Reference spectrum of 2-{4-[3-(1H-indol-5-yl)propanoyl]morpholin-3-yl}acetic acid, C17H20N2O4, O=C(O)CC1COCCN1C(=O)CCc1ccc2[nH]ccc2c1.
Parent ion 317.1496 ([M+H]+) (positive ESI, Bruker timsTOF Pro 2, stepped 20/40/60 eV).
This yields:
strong (>30%): 146.082 [C6H12NO3+] 130.066 [C9H8N+]
medium (5-30%): 317.150 [C17H21N2O4+] 172.076 [C11H10NO+] 86.060 [C4H8NO+]
weak (<5%): 299.140 [C17H19N2O3+] 257.128 [C15H17N2O2+] 144.081 [C10H10N+] 103.054
Collision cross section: 173.5
